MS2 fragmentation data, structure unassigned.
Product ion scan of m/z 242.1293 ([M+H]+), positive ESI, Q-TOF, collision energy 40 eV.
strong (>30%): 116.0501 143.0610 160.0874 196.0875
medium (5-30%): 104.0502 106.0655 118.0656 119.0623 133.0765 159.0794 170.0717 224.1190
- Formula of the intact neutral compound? C14H15N3O
- Structure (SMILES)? O=C(Nc1ccn(-c2ccccc2)n1)C1CCC1
